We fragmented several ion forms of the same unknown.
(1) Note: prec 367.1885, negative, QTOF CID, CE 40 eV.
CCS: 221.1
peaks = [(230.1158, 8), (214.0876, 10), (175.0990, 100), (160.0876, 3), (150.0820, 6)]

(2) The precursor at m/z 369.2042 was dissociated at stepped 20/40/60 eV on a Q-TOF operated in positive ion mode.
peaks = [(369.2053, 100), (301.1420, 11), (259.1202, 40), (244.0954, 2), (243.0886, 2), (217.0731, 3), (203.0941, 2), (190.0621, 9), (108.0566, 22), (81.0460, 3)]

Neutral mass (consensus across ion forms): 368.1958 from 367.1885 as [M-H]-; 368.1969 from 369.2042 as [M+H]+
{"formula": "C19H24N6O2", "fragments": "from the [M+H]+ precursor, 301.1420 C14H17N6O2+; 108.0566 C5H6N3+; 81.0460 C4H5N2+", "smiles": "CC(C)c1nnc2ccc(NC(=O)CCc3nc(C4CCCC4)no3)cn12"}
